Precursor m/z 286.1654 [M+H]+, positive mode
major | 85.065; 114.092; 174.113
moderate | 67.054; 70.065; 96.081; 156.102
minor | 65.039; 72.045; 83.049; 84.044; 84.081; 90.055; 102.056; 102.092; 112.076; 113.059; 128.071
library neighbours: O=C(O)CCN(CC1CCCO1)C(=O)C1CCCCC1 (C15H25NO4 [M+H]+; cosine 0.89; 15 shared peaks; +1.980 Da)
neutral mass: 285.1576
candidate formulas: C14H23NO5 (+1.8 ppm), C11H24FNO6 (-2.3 ppm), C14H24ClN3O (-9.4 ppm); 13 CHNOPSFCl formulas within 10 ppm
formula: C14H23NO5
smiles: O=C(O)CCN(CC1CCCO1)C(=O)C1CCCOC1
instrument: Bruker timsTOF Pro 2
collision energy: 40 eV
ccs: 161.1
